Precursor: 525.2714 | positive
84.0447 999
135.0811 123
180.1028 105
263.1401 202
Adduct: [2M+H]+
Formula: C14H18N2O3
Fragments: 263.1401 C14H19N2O3+; 180.1028 C10H14NO2+; 135.0811 C9H11O+; 84.0447 C4H6NO+
Smiles: Cc1cccc(C)c1OCC(=O)NC1CNC(=O)C1
Instrument: Bruker timsTOF Pro 2
Collision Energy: 40 eV
Ccs: 234.5
